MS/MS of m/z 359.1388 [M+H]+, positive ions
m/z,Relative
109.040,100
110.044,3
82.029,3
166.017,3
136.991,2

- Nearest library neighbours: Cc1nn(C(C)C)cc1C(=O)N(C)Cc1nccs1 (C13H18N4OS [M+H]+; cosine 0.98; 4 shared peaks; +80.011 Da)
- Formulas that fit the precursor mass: C17H19ClN6O (+1.8 ppm), C7H19F5N8OS (-2.1 ppm), C12H19ClF4N6 (+5.4 ppm), C16H23ClN2O5 (+5.5 ppm), C12H19FN8O2S (-5.7 ppm); 91 CHNOPSFCl formulas within 10 ppm
- What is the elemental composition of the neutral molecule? C17H19ClN6O
- Fragment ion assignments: 109.040 C5H5N2O+, 82.029 C4H4NO+
- What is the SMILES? Cn1cc(C(=O)NCC2CCN(c3ncc(C#N)cc3Cl)CC2)cn1
- Which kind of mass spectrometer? Bruker timsTOF Pro 2
- Energy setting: 60 eV
- Collision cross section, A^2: 186.8
